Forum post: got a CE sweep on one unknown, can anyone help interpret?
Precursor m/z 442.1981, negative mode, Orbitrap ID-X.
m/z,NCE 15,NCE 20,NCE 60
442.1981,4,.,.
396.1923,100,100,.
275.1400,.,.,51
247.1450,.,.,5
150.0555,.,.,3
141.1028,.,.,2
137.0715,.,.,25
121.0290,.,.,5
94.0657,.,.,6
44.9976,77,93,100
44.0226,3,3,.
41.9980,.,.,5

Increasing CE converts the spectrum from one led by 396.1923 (C22H26N3O4-) to one led by 44.9976 (CHO2-).
Adduct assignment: [M+HCOO]-
Identify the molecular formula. C22H27N3O4
Deduced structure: c12ccc(CNC(=O)CC3CCN(C(=O)c4[nH]c(C)cc4C)CC3)cc1OCO2
So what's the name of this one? N-[(2H-1,3-BENZODIOXOL-5-YL)METHYL]-2-[1-(3,5-DIMETHYL-1H-PYRROLE-2-CARBONYL)PIPERIDIN-4-YL]ACETAMIDE
